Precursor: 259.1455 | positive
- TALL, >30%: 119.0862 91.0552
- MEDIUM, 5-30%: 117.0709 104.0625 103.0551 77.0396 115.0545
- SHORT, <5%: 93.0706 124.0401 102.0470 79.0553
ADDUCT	[M+H]+
FORMULA	C15H18N2O2
FRAGMENTS	119.0862 C9H11+; 117.0709 C9H9+; 115.0545 C9H7+; 104.0625 C8H8+; 103.0551 C8H7+; 93.0706 C7H9+; 91.0552 C7H7+; 77.0396 C6H5+
DIAGNOSTIC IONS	91.0552 = benzyl/tropylium; 77.0396 = phenyl
GROUPS	amide, benzene ring
SMILES	c1(C(=O)NCc2ccccc2CC)nc(C)oc1C
NAME	N-[(2-ethylphenyl)methyl]-2,5-dimethyl-1,3-oxazole-4-carboxamide
INSTRUMENT	Bruker timsTOF Pro 2
COLLISION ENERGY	20/40/60 eV combined
CCS	231.7
